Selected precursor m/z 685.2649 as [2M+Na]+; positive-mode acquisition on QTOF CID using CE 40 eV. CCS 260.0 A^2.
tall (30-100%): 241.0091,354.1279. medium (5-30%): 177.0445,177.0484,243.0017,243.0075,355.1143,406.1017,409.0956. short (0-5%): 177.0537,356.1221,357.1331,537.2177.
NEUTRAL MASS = 331.1388
FORMULA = C14H25N3O2S2
GROUPS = sulfonamide; piperidine; thiazole
NAME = N-[2-(5-ethyl-1,3-thiazol-2-yl)ethyl]-3,5-dimethylpiperidine-1-sulfonamide
SMILES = CCc1cnc(CCNS(=O)(=O)N2CC(C)CC(C)C2)s1
